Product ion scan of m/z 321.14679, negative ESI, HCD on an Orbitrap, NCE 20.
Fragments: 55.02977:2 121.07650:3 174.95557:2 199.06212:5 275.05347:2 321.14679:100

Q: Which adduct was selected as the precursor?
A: [M-H]-
Q: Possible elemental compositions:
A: C17H18N6O (-0.4 ppm), C9H22N8O3S (+1.6 ppm), C15H28FO2PS (+2.8 ppm), C14H24F2N2O2S (+4.4 ppm), C16H22F4O2 (-4.7 ppm); 20 CHNOPSFCl formulas within 5 ppm
Q: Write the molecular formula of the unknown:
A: C17H18N6O
Q: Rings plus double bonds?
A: 12
Q: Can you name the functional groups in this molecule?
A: amide; benzene ring; pyrimidine
Q: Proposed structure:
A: CC(C)c1ncncc1C(=O)Nc1cccc(-c2nncn2C)c1
